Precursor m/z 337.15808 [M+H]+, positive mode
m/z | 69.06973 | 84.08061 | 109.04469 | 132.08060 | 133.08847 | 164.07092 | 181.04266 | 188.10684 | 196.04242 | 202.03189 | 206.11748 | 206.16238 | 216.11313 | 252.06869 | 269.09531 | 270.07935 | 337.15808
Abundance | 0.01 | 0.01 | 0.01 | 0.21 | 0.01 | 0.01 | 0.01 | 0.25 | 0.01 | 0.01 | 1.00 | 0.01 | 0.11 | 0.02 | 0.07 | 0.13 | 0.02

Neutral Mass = 336.1508
Formula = C17H24N2O3S
Precursor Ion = C17H25N2O3S+
Fragments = 269.09531 C12H17N2O3S+, 188.10684 C12H14NO+, 132.08060 C9H10N+
Name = N-CYCLOPENTYL-5-METHYL-1-PROPANOYL-2,3-DIHYDRO-1H-INDOLE-6-SULFONAMIDE
Smiles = CCC(=O)N1CCc2cc(C)c(S(=O)(=O)NC3CCCC3)cc21
Instrument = Orbitrap ID-X
Collision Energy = 30% (normalized)
